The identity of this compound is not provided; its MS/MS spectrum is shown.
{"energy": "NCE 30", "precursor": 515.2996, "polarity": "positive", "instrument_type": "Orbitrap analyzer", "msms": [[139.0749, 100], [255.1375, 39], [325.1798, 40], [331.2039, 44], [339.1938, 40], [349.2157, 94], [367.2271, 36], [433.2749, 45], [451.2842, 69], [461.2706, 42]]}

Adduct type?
[M+H-H2O]+
From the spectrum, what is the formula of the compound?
C30H44O8
Connectivity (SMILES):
CC(CC(=O)CC(C)C1CC(=O)C2(C)C3=C(C(=O)C(O)C12C)C1(C)CCC(O)C(C)(C)C1CC3O)C(=O)O
Name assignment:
Ganoderic Acid G
Which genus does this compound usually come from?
Ganoderma
